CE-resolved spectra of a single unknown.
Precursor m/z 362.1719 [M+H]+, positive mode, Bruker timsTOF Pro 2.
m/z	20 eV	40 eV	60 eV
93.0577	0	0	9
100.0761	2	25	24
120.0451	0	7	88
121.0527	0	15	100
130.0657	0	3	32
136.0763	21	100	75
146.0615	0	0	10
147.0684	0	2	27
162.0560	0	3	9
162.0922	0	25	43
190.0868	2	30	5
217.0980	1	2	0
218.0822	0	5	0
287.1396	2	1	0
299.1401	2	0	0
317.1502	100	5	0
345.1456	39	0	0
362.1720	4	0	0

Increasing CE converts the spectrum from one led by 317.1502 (C17H21N2O4+) to one led by 121.0527 (C7H7NO+).
fragments	345.1456 C18H21N2O5+, 317.1502 C17H21N2O4+, 190.0868 C11H12NO2+, 162.0922 C10H12NO+, 147.0684 C9H9NO+, 136.0763 C8H10NO+, 130.0657 C9H8N+, 121.0527 C7H7NO+
formula	C18H23N3O5
name	N-(4-carbamoyloxan-4-yl)-1-(2-methoxyphenyl)-5-oxopyrrolidine-3-carboxamide
smiles	c1cccc(OC)c1N1CC(C(=O)NC2(C(N)=O)CCOCC2)CC1=O
